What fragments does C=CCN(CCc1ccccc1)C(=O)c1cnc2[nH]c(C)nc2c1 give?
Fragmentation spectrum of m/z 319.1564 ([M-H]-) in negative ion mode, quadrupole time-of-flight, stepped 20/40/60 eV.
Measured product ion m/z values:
- 130.0418 (int. 91) = C7H4N3-
- 131.0493 (int. 425) = C9H7O-
- 187.0632 (int. 247) = C9H7N4O-
- 215.0947 (int. 123) = C11H11N4O-
- 227.0948 (int. 191) = C12H11N4O-
- 319.1571 (int. 999) = C19H19N4O-
CCS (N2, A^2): 183.3
